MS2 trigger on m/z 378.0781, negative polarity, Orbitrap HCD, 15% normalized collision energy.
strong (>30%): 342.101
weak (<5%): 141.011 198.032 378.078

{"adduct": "[M+Cl]-", "candidate_formulas": "C18H18ClN3O2 (-0.2 ppm), C15H21NO6S (-0.8 ppm), C13H19Cl2N7 (+2.3 ppm), C15H19ClFN3O3 (-3.5 ppm); 32 CHNOPSFCl formulas within 5 ppm", "formula": "C18H18ClN3O2", "precursor_ion": "C18H18Cl2N3O2-", "neutral_losses": "ClH (hydrogen chloride) to 342.101", "smiles": "Cc1cc(Cl)ccc1OCC(=O)NCCc1nc2ccccc2[nH]1"}
